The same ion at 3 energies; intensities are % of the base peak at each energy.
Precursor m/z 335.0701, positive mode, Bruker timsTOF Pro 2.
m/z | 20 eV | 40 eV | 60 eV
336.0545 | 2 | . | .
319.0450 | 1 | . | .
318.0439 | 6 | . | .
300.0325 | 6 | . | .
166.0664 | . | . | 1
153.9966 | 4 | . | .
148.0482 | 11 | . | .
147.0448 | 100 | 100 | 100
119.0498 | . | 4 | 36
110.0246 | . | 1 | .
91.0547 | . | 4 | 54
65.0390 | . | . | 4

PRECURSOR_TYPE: [M+H]+. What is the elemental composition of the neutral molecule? C15H14N2O5S. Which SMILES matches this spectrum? NS(=O)(=O)c1ccc(O)c(NC(=O)c2ccc3c(c2)CCO3)c1.
